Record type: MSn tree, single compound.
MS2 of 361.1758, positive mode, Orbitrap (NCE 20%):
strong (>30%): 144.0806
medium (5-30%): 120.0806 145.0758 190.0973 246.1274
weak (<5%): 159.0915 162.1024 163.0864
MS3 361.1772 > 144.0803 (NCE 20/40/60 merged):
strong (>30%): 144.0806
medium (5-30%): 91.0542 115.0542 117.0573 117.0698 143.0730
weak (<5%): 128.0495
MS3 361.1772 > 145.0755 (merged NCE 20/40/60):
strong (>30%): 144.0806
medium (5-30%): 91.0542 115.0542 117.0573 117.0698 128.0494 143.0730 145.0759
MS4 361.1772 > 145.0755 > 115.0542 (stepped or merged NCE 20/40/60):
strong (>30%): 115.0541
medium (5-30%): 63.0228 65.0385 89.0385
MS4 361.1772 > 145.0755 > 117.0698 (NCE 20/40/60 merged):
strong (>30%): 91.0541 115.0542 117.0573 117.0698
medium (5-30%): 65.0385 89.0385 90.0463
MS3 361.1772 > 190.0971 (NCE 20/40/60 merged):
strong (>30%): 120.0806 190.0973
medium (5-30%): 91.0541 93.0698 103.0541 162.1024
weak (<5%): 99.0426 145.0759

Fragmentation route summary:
C20H21N6O+ -(C10H11N5O)-> C10H10N+
{"adduct": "[M+H]+", "formula": "C20H20N6O", "smiles": "O=C(NCCc1c[nH]c2ccccc12)C(Cn1cnnn1)c1ccccc1"}
